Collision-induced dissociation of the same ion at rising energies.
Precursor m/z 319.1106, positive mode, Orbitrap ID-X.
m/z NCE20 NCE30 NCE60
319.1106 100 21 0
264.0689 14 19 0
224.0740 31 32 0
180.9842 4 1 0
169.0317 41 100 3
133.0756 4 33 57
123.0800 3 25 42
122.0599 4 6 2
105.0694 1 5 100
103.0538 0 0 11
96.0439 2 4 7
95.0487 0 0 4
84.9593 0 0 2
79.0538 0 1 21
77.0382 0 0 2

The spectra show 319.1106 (C16H19N2O3S+) as the strongest signal at low energy, with 105.0694 (C8H9+) taking its place at high energy.
ADDUCT	[M+H]+
FRAGMENTS	224.0740 C11H14NO2S+; 169.0317 C8H9O2S+; 133.0756 C8H9N2+; 105.0694 C8H9+; 103.0538 C8H7+
FORMULA	C16H18N2O3S
NAME	3-{[1-(3,4-dimethylbenzenesulfonyl)azetidin-3-yl]oxy}pyridine
SMILES	c1ccncc1OC1CN(S(=O)(=O)c2ccc(C)c(C)c2)C1
